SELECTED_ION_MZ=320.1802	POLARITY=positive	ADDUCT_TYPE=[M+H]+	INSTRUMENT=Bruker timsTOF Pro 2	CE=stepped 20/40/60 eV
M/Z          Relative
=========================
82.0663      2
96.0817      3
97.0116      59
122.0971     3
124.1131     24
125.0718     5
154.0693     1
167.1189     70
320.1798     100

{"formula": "C17H25N3OS", "name": "3-cyclopropyl-1-[1-(prop-2-en-1-yl)piperidin-4-yl]-3-[(thiophen-2-yl)methyl]urea", "smiles": "C=CCN1CCC(NC(=O)N(Cc2cccs2)C2CC2)CC1"}
